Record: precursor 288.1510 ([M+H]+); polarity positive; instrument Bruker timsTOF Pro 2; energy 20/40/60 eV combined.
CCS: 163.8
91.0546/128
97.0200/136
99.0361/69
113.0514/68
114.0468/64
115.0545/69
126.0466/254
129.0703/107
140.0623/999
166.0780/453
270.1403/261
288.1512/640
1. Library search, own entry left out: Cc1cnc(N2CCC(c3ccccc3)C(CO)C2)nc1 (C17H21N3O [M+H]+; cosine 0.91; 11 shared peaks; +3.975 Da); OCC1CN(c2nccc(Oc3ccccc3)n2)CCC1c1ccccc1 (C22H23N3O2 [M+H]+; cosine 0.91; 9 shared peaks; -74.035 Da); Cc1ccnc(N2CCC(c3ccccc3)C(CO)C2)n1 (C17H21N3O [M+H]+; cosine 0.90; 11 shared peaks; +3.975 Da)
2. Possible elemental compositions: C8H20ClF2N7 (+0.2 ppm), C16H18FN3O (+1.2 ppm), C13H19F2N3O2 (-2.8 ppm), C8H22FN5O3S (+3.4 ppm), C10H23ClFN3O3 (+8.8 ppm); 17 CHNOPSFCl formulas within 10 ppm
3. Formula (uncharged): C16H18FN3O
4. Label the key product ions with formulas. 270.1403 C16H17FN3+; 166.0780 C8H9FN3+; 140.0623 C6H7FN3+; 126.0466 C5H5FN3+; 97.0200 C4H2FN2+
5. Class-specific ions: 91.0546 = benzyl/tropylium
6. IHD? 9
7. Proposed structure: OCC1CN(c2ncc(F)cn2)CCC1c1ccccc1
